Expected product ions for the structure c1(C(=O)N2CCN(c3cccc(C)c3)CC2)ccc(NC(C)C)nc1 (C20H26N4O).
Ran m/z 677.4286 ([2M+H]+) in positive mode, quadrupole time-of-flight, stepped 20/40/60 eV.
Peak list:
339.219,100%; 163.088,21%; 121.040,12%; 297.172,6%
